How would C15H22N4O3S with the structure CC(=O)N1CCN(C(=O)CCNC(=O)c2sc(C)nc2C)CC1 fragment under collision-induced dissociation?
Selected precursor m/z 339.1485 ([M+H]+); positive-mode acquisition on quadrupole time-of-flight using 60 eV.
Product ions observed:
70.9966:222 87.0927:72 112.0224:999 113.0717:24 114.0377:38 140.0175:918
